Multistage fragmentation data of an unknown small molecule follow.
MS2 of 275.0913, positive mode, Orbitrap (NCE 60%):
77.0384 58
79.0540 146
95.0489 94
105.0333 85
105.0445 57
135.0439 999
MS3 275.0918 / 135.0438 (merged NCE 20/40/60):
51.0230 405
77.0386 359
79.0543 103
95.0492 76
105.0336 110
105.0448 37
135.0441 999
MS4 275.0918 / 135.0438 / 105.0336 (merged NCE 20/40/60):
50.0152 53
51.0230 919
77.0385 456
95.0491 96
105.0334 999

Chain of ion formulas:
C15H15O5+, minus C7H8O3 gives C8H7O2+, minus CH2O gives C7H5O+
{"adduct": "[M+H]+", "formula": "C15H14O5", "smiles": "COc1cc(CCc2ccc3c(c2)OCO3)oc(=O)c1", "name": "6-[2-(1,3-benzodioxol-5-yl)ethyl]-4-methoxypyran-2-one", "reported_from": "Polygala sellowiana, Polygala sabulosa and 2 more"}
